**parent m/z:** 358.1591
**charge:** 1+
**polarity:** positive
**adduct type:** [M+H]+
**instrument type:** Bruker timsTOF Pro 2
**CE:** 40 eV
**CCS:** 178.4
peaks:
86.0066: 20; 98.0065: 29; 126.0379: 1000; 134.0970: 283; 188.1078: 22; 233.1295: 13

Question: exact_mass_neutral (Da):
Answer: 357.1511
Question: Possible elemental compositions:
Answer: C27H19N (+0.2 ppm), C10H25FN7O2PS (+1.7 ppm), C19H23N3O2S (+2.0 ppm), C21H24ClNO2 (+6.3 ppm); 67 CHNOPSFCl formulas within 10 ppm
Question: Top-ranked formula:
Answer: C19H23N3O2S
Question: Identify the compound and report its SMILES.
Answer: Cc1cccc(N2CC(C(=O)NC(C)(C)c3nccs3)CC2=O)c1C
Question: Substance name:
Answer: 1-(2,3-dimethylphenyl)-5-oxo-N-[2-(1,3-thiazol-2-yl)propan-2-yl]pyrrolidine-3-carboxamide
